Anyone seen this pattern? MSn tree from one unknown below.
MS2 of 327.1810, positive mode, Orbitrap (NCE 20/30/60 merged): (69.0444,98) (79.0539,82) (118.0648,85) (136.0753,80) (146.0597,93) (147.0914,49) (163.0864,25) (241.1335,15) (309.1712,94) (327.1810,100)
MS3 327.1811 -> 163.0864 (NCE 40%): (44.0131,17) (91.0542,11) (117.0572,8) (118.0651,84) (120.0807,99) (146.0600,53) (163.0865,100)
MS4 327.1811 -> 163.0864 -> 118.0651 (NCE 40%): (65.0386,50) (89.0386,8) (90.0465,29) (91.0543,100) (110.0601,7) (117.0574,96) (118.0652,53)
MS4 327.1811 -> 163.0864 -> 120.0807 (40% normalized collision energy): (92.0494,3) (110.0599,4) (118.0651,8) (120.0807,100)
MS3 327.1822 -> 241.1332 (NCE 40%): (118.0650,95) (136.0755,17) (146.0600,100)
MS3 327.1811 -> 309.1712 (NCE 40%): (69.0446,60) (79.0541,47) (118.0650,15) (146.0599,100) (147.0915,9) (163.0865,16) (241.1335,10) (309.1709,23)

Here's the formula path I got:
C18H23N4O2+ -(C9H12N2O)-> C9H11N2O+ -(CH3NO)-> C8H8N+
C18H23N4O2+ -(C9H12N2O)-> C9H11N2O+ -(CHNO)-> C8H10N+
C18H23N4O2+ -(C3H6N2O)-> C15H17N2O+
C18H23N4O2+ -(H2O)-> C18H21N4O+
Which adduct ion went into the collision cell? [M+H]+. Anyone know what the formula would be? C18H22N4O2. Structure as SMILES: O=C(NC1CC(Cn2cccn2)CC1O)c1ccnc2c1CCC2.
